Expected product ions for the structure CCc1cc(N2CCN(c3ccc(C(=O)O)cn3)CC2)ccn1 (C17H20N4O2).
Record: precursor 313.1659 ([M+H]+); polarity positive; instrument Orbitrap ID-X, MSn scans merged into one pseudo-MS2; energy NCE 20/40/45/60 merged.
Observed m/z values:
strong (>30%): 191.081 [C10H11N2O2+] 313.166 [C17H21N4O2+]
medium (5-30%): 78.034 [C5H4N+] 121.088 134.084 [C8H10N2+] 140.034 145.076 [C9H9N2+] 149.107 [C9H13N2+] 163.087 [C9H11N2O+]
weak (<5%): 51.023 [C4H3+] 52.018 92.049 [C6H6N+] 93.057 [C6H7N+] 96.044 [C5H6NO+] 106.065 [C7H8N+] 112.039 133.076 [C8H9N2+] 135.092 [C8H11N2+] 176.058 [C9H8N2O2+]
